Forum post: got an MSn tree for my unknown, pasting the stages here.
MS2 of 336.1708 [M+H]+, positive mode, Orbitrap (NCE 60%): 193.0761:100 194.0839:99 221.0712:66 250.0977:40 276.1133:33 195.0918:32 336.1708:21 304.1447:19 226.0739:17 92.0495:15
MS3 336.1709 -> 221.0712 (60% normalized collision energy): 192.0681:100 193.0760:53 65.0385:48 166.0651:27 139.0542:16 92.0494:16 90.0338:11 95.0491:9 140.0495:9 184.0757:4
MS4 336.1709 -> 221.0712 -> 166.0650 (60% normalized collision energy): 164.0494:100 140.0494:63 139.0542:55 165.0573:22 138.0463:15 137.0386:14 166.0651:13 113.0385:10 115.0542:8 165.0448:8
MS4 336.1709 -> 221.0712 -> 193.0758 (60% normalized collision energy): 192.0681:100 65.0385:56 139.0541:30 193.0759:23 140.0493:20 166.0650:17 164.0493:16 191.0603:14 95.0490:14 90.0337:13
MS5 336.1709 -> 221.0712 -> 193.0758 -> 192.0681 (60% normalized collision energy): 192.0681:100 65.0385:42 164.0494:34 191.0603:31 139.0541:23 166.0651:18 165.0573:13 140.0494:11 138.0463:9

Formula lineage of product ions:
C20H22N3O2+ -(C6H13NO)-> C14H9N2O+ -(C2HNO)-> C12H8N+
C20H22N3O2+ -(C6H13NO)-> C14H9N2O+ -(CO)-> C13H9N2+ -(H)-> C13H8N2+
{"formula": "C20H21N3O2", "smiles": "COC1CCCN(C(=O)c2ccc(-n3cnc4ccccc43)cc2)C1", "name": "1-[4-(3-methoxypiperidine-1-carbonyl)phenyl]-1H-1,3-benzodiazole"}
